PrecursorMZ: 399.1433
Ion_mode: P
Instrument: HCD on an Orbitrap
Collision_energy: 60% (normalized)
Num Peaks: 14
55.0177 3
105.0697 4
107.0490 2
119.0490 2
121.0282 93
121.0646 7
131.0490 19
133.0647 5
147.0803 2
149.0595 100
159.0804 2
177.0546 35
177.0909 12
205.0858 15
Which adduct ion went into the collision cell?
[M+H]+
If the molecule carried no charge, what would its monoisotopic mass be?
398.1366
Major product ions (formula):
205.0858 C12H13O3+; 177.0909 C11H13O2+; 177.0546 C10H9O3+; 149.0595 C9H9O2+; 133.0647 C9H9O+; 131.0490 C9H7O+; 121.0646 C8H9O+; 121.0282 C7H5O2+
Anyone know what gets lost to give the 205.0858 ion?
C10H10O4
Predicted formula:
C22H22O7
Substructure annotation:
ester; ketone; benzene ring
SMILES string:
CCOc1ccc(C(=O)CCC(=O)OCC(=O)c2ccc3c(c2)OCCO3)cc1
